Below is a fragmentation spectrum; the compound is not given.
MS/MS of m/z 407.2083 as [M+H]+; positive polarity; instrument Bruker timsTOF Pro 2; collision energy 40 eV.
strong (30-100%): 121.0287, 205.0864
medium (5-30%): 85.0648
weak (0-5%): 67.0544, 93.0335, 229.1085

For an [M+H]+ ion, the uncharged species has mass 407.2083 - 1.0073 = 406.2010 Da.
For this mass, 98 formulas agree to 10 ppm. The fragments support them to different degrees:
C16H26N10OS -0.4 ppm, 100%
C23H26N4O3 +1.3 ppm, 100%
C20H27FN4O4 -1.5 ppm, 100%
C21H31N2O4P -2.8 ppm, 100%
Rather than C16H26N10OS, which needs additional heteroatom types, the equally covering C23H26N4O3 is selected (+1.3 ppm, RDBE 13).
Fragment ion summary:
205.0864 C12H13O3+, loss of C11H14N4
121.0287 C7H5O2+, loss of C16H22N4O
85.0648 C5H9O+, loss of C18H18N4O2
The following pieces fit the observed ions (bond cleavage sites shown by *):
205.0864 *C(=O)c1ccc(OCC2CCCO2)cc1
121.0287 *Oc1ccc(C(*)=O)cc1
85.0648 *CC1CCCO1
Confirmed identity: 1-{4-[(oxolan-2-yl)methoxy]benzoyl}-4-{[1,2,4]triazolo[4,3-a]pyridin-3-yl}piperidine, C23H26N4O3, O=C(c1ccc(OCC2CCCO2)cc1)N1CCC(c2nnc3ccccn23)CC1
Stereoisomers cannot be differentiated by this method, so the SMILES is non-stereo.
